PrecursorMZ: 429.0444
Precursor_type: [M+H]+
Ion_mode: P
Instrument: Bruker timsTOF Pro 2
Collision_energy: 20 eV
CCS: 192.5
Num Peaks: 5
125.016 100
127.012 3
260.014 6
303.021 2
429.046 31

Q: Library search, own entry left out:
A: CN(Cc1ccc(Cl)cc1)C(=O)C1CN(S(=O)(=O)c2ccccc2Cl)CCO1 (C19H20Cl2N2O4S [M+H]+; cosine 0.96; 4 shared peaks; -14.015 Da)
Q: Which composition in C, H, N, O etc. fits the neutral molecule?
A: C18H18Cl2N2O4S
Q: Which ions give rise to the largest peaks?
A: 260.014 C10H11ClNO3S+
Q: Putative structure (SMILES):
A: O=C(NCc1ccc(Cl)cc1)C1CN(S(=O)(=O)c2ccccc2Cl)CCO1
Q: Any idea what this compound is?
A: 4-(2-chlorobenzenesulfonyl)-N-[(4-chlorophenyl)methyl]morpholine-2-carboxamide
